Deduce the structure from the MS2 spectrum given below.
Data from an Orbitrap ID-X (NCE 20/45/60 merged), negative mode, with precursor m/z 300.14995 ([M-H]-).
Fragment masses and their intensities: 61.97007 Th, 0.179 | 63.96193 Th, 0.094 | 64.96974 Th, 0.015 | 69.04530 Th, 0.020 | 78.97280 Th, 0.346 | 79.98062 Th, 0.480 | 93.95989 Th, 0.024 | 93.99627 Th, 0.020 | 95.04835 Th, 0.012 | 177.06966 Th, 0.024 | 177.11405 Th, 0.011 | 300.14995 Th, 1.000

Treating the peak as [M-H]- leaves a neutral of 300.14995 + 1.0073 = 301.1572 Da.
With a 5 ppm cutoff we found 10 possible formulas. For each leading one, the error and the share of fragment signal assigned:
C12H23N5O2S -0.1 ppm, 98%
C10H17F2N9 -0.9 ppm, 4%
C9H24FN5O3S -3.9 ppm, 98%
C7H18F3N9O -4.7 ppm, 4%
Coverage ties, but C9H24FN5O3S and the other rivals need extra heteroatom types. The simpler C12H23N5O2S is right (-0.1 ppm; RDBE 4).
Observed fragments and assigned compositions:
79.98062 H2NO2S-, loss of C12H20N4
78.97280 HNO2S-, loss of C12H21N4
63.96193 O2S-, loss of C12H22N5
61.97007 NOS-, loss of C12H22N4O
Pieces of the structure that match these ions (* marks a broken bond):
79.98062 *S(N)(=O)=O
78.97280 *S(N)(=O)=O
Formula C12H23N5O2S - structure N1(Cc2nnc(C)n2CC)CCCCC1CS(N)(=O)=O.
